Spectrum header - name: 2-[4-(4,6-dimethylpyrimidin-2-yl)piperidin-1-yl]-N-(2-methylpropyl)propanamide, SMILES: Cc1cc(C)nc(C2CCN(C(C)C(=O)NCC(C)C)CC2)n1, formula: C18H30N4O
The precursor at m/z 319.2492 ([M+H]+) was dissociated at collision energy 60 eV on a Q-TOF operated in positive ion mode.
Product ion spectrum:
<masses>109.0763 110.0973 131.0607 132.0691 135.0925 145.0766 146.0842 147.0917 149.1076 159.0920 160.0997 161.1073 173.1079 175.1234 218.1658</masses>
<heights>0.02 0.03 0.04 0.09 0.03 0.06 0.55 0.37 0.09 0.34 0.45 0.31 0.10 1.00 0.06</heights>
<ann>"C6H9N2+" "C7H12N+" "C8H7N2+" "C8H8N2+" "C8H11N2+" "C9H9N2+" "C9H10N2+" "C9H11N2+" "C9H13N2+" "C10H11N2+" "C10H12N2+" "C10H13N2+" "C11H13N2+" "C11H15N2+" "C13H20N3+"</ann>
